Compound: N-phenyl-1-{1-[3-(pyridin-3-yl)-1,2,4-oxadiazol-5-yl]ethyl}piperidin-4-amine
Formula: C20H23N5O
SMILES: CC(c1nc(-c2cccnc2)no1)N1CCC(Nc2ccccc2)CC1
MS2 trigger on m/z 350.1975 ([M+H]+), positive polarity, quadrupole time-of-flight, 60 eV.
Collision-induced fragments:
[78.0338, 990] C5H4N+
[79.0540, 107] C6H7+
[81.0699, 200] C6H9+
[82.0652, 196] C5H8N+
[110.0966, 565] C7H12N+
[117.0577, 162] C8H7N+
[118.0651, 452] C8H8N+
[120.0811, 107] C8H10N+
[130.0646, 119] C9H8N+
[131.0730, 434] C9H9N+
[132.0559, 1000] C7H6N3+
[146.0967, 734] C10H12N+
Collision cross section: 182.2
